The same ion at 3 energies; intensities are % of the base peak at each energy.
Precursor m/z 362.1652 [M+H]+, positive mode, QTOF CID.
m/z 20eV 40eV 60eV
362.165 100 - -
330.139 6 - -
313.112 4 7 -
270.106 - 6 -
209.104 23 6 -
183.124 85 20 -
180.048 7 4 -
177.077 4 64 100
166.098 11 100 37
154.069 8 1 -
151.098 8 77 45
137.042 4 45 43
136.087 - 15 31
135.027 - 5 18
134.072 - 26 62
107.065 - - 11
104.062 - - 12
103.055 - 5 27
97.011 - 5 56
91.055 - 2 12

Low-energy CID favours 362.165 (C17H24N5O2S+), whereas high-energy CID favours 177.077 (C8H9N4O+).
Top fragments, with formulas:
209.104 C9H13N4O2+; 183.124 C8H15N4O+; 177.077 C8H9N4O+; 166.098 C8H12N3O+; 151.098 C7H11N4+; 137.042 C8H9S+; 136.087 C7H10N3+; 135.027 C8H7S+
Formula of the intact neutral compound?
C17H23N5O2S
SMILES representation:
COCc1nc2n(n1)CCCC2NC(=O)N1CCCC1c1cccs1
